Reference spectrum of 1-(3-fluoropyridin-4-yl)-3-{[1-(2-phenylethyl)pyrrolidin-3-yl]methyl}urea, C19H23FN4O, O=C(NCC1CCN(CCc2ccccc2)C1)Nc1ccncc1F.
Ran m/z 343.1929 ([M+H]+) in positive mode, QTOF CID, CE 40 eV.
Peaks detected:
77.039 4
79.055 5
103.054 5
105.070 100
113.051 18
134.097 3
139.031 5
139.087 8
186.128 3
188.144 20
205.170 17
231.150 27
CCS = 179.7
